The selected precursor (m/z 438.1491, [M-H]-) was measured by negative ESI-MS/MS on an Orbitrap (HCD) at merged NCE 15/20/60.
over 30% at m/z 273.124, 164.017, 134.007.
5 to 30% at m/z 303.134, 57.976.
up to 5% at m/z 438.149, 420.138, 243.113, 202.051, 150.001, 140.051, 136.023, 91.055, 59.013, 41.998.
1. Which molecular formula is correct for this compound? C23H25N3O4S
2. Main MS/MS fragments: 420.138 C23H22N3O3S-, 303.134 C16H19N2O4-, 273.124 C15H17N2O3-, 202.051 C11H8NO3-, 164.017 C8H6NOS-, 136.023 C7H6NS-, 134.007 C7H4NS-, 59.013 C2H3O2-
3. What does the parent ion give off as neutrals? H2O (water) to 420.138
4. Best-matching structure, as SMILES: O=C(NC(Cc1ccccc1)C(=O)N1CCCC1)C(O)C(O)c1nc2ccccc2s1
